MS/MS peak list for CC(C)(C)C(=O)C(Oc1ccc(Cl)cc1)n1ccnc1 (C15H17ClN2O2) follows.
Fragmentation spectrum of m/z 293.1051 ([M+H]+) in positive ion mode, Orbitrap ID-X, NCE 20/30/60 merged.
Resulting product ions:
-----
41.039 : 145 <C3H5+>
57.070 : 389 <C4H9+>
69.070 : 999 <C5H9+>
70.077 : 97 <C5H10+>
98.999 : 88 <C5H4Cl+>
115.075 : 147 <C6H11O2+>
126.994 : 118 <C6H4ClO+>
129.010 : 115 <C6H6ClO+>
141.010 : 146 <C7H6ClO+>
166.110 : 71 <C9H14N2O+>
197.073 : 695 <C11H14ClO+>
293.105 : 356 <C15H18ClN2O2+>
-----
